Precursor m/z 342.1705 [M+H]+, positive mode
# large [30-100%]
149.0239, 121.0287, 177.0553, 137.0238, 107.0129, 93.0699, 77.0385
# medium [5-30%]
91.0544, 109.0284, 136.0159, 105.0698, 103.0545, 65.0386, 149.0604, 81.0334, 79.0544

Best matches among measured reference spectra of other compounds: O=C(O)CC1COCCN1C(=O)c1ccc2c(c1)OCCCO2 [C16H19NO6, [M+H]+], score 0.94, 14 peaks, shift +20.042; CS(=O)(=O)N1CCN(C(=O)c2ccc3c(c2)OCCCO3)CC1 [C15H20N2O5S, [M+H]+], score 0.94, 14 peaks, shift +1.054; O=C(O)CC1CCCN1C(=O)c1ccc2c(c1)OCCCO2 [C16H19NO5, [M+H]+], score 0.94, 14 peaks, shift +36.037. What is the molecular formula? C20H23NO4. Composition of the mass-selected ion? C20H24NO4+. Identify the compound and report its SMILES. CCOCc1ccccc1CNC(=O)c1ccc2c(c1)OCCCO2. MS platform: Bruker timsTOF Pro 2. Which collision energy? 60 eV. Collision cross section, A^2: 184.3.
